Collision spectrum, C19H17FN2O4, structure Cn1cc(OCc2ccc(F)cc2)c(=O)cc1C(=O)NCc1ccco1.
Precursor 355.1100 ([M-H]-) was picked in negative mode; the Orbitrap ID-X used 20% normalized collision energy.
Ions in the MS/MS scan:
m/z 41.998;11(CNO-) 94.030;11(C5H4NO-) 108.046;26(C6H6NO-) 123.025;77(C7H4FO-) 136.041;3(C7H6NO2-) 149.041;8 202.044;2(C12H7FO2-) 217.055;9(C12H8FNO2-) 232.078;100(C13H11FNO2-) 246.065;47(C12H10N2O4-) 276.068;4 355.110;54(C19H16FN2O4-).
